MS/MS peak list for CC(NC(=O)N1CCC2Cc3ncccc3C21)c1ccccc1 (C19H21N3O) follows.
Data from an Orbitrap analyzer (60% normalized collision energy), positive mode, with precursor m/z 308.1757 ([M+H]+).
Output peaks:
144.0802, 100 <C10H10N+>
132.0803, 11 <C9H10N+>
105.0694, 10 <C8H9+>
161.1068, 4 <C10H13N2+>
143.0725, 4 <C10H9N+>
